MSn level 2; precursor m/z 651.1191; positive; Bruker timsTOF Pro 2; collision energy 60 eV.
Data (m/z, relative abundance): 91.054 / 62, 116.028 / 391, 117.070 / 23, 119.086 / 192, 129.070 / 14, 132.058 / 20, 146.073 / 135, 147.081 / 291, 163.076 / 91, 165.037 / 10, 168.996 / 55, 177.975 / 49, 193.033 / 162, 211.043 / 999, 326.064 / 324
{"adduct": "[2M+H]+", "formula": "C13H15N3O3S2", "diagnostic_ions": "91.054 = benzyl/tropylium", "rdbe": "8", "groups": "sulfonamide; benzene ring", "smiles": "Cc1nnc(NS(=O)(=O)c2cccc3c2OC(C)(C)C3)s1"}
